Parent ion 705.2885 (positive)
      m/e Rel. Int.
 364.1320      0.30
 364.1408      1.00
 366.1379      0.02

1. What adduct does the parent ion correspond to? [2M+Na]+
2. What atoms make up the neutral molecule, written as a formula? C17H19N5O3
3. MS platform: Bruker timsTOF Pro 2
4. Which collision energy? 20 eV
